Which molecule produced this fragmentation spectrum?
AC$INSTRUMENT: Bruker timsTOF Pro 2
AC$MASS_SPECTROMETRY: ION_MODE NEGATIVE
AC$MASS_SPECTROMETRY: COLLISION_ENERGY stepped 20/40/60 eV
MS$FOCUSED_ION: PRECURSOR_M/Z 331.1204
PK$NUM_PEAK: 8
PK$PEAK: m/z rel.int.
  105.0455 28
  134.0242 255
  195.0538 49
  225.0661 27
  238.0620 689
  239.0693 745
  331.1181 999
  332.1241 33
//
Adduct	[M-H]-
Neutral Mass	332.1273
Formula	C19H16N4O2
Groups	amide; nitrile; benzene ring; pyridine
Smiles	Cn1cc(C#N)cc1C(=O)Nc1cccc(OCc2ccncc2)c1
